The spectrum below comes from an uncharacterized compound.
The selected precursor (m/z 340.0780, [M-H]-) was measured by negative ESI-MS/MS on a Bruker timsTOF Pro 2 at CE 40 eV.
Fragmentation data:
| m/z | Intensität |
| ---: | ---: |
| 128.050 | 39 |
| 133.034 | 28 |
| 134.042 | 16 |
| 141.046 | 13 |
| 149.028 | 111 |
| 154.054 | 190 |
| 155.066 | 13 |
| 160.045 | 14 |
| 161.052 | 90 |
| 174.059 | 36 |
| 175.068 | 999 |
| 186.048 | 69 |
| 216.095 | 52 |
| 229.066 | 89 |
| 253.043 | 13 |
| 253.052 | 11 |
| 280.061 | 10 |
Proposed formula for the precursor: C14H15FN3O4S-
Note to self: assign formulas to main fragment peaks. 161.052 C9H6FN2-, 154.054 C4H12NO3S-
Write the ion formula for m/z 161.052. C9H6FN2-
Which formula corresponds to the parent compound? C14H16FN3O4S
Proposed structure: COC(=O)C(C)(C)NS(=O)(=O)c1ccc(-n2cccn2)c(F)c1
